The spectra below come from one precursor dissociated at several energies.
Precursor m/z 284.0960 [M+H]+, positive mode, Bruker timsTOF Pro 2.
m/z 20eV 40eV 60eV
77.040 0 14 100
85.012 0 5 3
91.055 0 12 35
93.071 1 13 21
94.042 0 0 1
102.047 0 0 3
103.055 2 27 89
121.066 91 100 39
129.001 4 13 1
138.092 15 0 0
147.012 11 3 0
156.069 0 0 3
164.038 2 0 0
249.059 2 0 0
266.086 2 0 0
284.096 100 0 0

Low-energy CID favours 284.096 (C13H18NO4S+), whereas high-energy CID favours 77.040 (C6H5+).
1. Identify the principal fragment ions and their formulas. 147.012 C5H7O3S+, 138.092 C8H12NO+, 129.001 C5H5O2S+, 121.066 C8H9O+, 103.055 C8H7+, 93.071 C7H9+, 91.055 C7H7+, 77.040 C6H5+
2. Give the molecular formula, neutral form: C13H17NO4S
3. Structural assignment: O=C(NCCc1ccccc1O)C1CCS(=O)(=O)C1
